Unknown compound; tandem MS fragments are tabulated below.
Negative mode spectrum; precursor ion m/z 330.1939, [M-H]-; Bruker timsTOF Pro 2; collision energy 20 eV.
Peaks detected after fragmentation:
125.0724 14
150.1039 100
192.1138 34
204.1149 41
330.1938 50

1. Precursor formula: C17H24N5O2-
2. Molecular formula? C17H25N5O2
3. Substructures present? amide; piperidine; pyrazole
4. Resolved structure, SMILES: CCCc1noc(CCCC(=O)N2CCCC(c3ccn[nH]3)C2)n1
